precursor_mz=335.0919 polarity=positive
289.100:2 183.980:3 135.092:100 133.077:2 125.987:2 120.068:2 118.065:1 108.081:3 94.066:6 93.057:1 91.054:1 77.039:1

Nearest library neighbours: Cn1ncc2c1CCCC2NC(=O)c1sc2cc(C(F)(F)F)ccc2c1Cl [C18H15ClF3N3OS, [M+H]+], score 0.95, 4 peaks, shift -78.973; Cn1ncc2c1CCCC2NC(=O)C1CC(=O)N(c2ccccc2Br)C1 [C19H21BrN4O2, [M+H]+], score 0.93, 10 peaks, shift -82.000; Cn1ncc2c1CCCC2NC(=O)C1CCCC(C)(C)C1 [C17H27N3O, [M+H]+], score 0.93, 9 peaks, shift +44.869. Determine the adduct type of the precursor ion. [M+H]+. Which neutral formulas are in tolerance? C12H15F5O5 (+2.0 ppm), C15H15ClN4O3 (+4.1 ppm), C12H25Cl2O4P (-6.4 ppm), C9H22N2O7S2 (-6.6 ppm); 97 CHNOPSFCl formulas within 10 ppm. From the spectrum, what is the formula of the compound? C15H15ClN4O3. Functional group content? amide; nitro; benzene ring; pyrazole; aryl chloride. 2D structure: Cn1ncc2c1CCCC2NC(=O)c1ccc([N+](=O)[O-])cc1Cl. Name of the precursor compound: 2-chloro-N-(1-methyl-4,5,6,7-tetrahydro-1H-indazol-4-yl)-4-nitrobenzamide. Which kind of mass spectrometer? Bruker timsTOF Pro 2. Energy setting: 40 eV. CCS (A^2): 181.0.
